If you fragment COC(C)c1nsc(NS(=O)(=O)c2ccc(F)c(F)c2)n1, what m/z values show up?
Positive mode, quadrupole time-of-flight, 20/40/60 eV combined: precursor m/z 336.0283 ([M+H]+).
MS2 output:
peak_list:
- [304.0030, 100]
- [176.9824, 11]
- [144.9927, 8]
- [141.0265, 10]
- [126.0127, 22]
- [113.0204, 43]
- [101.0202, 3]
- [84.9990, 6]
CCS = 168.8
